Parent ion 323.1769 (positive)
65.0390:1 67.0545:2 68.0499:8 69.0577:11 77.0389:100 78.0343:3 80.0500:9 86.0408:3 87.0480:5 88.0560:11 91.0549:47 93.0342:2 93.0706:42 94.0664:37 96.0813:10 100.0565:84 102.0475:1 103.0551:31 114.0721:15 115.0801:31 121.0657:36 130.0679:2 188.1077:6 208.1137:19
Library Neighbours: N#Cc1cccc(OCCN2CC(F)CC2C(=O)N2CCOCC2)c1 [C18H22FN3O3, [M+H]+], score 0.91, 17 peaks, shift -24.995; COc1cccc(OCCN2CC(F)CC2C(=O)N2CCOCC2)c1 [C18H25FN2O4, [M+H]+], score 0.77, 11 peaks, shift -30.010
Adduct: [M+H]+
Candidate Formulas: C17H23FN2O3 (+1.1 ppm), C15H28FO4P (-4.0 ppm), C20H22N2O2 (+4.6 ppm), C15H20F2N6 (-6.6 ppm); 27 CHNOPSFCl formulas within 10 ppm
Formula: C17H23FN2O3
Precursor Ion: C17H24FN2O3+
Fragments: 208.1137 C12H15FNO+; 115.0801 C6H10FN+; 103.0551 C5H8FO+; 100.0565 C5H7FN+; 77.0389 C6H5+
Smiles: C1C(F)CN(CCOc2ccccc2)C1C(=O)N1CCOCC1
Instrument: Bruker timsTOF Pro 2
Collision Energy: 60 eV
Ccs: 172.2
